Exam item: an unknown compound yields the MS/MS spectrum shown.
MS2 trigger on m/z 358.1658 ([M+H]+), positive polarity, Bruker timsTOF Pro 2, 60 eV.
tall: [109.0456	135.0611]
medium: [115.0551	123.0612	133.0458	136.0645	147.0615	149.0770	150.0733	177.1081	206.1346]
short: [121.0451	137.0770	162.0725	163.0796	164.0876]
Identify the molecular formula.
C16H19F4N5
Please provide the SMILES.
FC(F)(F)Cn1nnnc1CN1CCC(c2ccccc2F)C1(C)C
